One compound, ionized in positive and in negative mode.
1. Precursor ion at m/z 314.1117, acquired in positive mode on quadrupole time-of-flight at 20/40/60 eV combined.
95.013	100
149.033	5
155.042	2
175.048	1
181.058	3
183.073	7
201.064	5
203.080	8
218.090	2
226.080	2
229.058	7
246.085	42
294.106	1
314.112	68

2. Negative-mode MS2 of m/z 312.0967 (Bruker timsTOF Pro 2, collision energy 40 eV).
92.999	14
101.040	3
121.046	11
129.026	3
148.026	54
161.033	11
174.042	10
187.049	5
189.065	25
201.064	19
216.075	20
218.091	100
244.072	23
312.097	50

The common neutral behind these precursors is 313.1044 from 314.1117 as [M+H]+, 313.1040 from 312.0967 as [M-H]-.
1. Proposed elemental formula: C14H14F3N3O2
2. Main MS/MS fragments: from the [M-H]- precursor, 244.072 C10H9F3N3O-, 218.091 C9H11F3N3-, 216.075 C9H9F3N3-, 189.065 C8H8F3N2-, 148.026 C5H3F3N2-
3. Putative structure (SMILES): C1(c2cc(C(F)(F)F)[nH]n2)CCCN(C(=O)c2ccco2)C1
4. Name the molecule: 1-(furan-2-carbonyl)-3-[5-(trifluoromethyl)-1H-pyrazol-3-yl]piperidine
